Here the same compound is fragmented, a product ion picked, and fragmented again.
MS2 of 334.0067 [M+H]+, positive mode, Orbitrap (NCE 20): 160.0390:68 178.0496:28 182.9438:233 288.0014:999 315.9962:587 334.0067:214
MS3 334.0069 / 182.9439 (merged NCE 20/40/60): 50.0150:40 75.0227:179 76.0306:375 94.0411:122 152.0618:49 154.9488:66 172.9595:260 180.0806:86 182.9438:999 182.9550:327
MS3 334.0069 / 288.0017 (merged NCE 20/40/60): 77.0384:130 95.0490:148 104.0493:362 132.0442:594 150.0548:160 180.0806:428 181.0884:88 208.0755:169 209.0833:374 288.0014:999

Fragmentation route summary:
C15H13BrNO3+, minus C8H9NO2 gives C7H4BrO+
C15H13BrNO3+, minus CH2O2 gives C14H11BrNO+
1. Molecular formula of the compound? C15H12BrNO3
2. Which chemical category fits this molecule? Benzophenones
3. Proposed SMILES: Nc1c(CC(=O)O)cccc1C(=O)c1ccc(Br)cc1
4. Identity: Bromfenac
